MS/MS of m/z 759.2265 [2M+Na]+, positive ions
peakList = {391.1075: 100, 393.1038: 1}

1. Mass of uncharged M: 368.1172
2. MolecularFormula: C20H17FN2O4
3. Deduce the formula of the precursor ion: C40H34F2N4NaO8+
4. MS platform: Bruker timsTOF Pro 2
5. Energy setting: stepped 20/40/60 eV
6. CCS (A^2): 282.8
